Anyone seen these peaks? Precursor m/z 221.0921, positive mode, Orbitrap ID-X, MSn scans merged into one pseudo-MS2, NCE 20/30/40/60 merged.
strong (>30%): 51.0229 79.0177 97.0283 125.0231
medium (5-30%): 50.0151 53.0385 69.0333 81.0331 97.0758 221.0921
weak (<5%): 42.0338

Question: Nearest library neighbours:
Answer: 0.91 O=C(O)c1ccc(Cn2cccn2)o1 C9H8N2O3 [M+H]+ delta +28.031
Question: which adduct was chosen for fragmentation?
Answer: [M+H]+
Question: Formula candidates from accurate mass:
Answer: C11H12N2O3 (+0.1 ppm), C9H14F2N2S (+1.1 ppm), C6H13ClN6O (+4.0 ppm)
Question: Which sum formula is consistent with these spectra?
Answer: C11H12N2O3
Question: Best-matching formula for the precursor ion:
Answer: C11H13N2O3+
Question: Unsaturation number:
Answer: 7
Question: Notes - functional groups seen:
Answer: carboxylic acid; furan; pyrazole
Question: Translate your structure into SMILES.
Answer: c1c(C)nn(Cc2ccc(C(=O)O)o2)c1C
